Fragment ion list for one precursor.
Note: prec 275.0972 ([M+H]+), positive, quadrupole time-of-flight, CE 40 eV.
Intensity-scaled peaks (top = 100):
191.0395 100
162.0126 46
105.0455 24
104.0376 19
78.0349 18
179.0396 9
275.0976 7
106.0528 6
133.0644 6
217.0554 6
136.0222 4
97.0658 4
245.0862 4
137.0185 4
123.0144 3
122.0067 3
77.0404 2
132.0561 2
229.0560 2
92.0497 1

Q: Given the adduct [M+H]+, what is the neutral mass? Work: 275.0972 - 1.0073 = 274.0899 Da.
The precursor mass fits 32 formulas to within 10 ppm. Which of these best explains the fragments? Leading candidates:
C13H14N4OS +4.0 ppm, 98%
C12H16ClFN2O2 +5.4 ppm, 91%
C10H12F2N4O3 +7.9 ppm, 95%
Record: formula C13H14N4OS; mass accuracy +4.0 ppm; RDBE 9; chosen by fragment support.
Identify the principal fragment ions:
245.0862 C12H13N4S+, loss of formaldehyde (CH2O)
217.0554 C10H9N4S+, loss of C3H6O
191.0395 C8H7N4S+, loss of C5H8O
179.0396 C7H7N4S+, loss of C6H8O
162.0126 C7H4N3S+, loss of C6H11NO
97.0658 C6H9O+, loss of C7H6N4S
78.0349 C5H4N+, loss of C8H11N3OS
Putative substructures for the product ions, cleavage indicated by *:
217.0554 *C1(*)CN(c2nnc(-c3ccccn3)s2)C1
179.0396 *N(*)c1nnc(-c2ccccn2)s1
162.0126 *c1nnc(-c2ccccn2)s1
97.0658 *CC1(C*)CCOC1
Compound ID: 2-[5-(pyridin-2-yl)-1,3,4-thiadiazol-2-yl]-6-oxa-2-azaspiro[3.4]octane; molecular formula C13H14N4OS; SMILES c1ccc(-c2nnc(N3CC4(CCOC4)C3)s2)nc1
